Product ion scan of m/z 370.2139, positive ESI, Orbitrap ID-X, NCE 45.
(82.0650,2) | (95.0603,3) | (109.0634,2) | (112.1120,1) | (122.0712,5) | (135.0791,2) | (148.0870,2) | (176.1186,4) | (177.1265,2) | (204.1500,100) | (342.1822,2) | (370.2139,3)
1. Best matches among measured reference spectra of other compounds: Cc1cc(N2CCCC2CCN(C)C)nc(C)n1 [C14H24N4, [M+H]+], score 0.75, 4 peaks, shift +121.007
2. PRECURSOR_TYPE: [M+H]+
3. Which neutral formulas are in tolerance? C18H34ClF2NS (-0.6 ppm), C21H27N3O3 (+3.7 ppm), C16H33FNO5P (-3.8 ppm), C11H25F2N9O3 (+4.8 ppm); 23 CHNOPSFCl formulas within 5 ppm
4. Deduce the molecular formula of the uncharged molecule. C21H27N3O3
5. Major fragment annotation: 204.1500 C12H18N3+, 176.1186 C10H14N3+, 122.0712 C6H8N3+, 95.0603 C5H7N2+
6. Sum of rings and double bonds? 10
7. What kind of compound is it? Benzoic acids and derivatives
8. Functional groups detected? ester; benzene ring; piperidine
9. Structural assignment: CCOC(=O)c1ccc(OCCC2CCN(c3ccc(C)nn3)CC2)cc1
10. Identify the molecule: Pirodavir
